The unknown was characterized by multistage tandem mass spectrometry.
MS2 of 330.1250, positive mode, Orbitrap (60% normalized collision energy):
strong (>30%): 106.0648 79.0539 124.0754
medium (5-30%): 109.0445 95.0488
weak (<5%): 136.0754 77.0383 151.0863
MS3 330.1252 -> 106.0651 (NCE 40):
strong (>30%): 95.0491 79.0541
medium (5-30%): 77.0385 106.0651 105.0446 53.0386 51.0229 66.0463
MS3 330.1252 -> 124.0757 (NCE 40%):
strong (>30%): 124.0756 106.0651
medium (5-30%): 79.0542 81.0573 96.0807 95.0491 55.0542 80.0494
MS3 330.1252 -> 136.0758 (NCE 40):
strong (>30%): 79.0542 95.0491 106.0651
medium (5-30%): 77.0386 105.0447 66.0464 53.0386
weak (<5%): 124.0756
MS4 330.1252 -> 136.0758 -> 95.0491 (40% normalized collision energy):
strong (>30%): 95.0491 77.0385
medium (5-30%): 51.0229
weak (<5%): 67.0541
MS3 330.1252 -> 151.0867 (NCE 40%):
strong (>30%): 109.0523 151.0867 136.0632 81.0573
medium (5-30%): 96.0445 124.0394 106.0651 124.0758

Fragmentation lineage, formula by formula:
C17H17FN3O3+ -(C10H9FN2O3)-> C7H8N+
C17H17FN3O3+ -(C10H7FN2O2)-> C7H10NO+
C17H17FN3O3+ -(C9H7FN2O2)-> C8H10NO+ -(C2H3N)-> C6H7O+
Ion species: [M+H]+
What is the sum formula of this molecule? C17H16FN3O3
What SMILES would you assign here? COc1ccc(C)nc1Cn1c(Cc2ccc(F)cc2)noc1=O
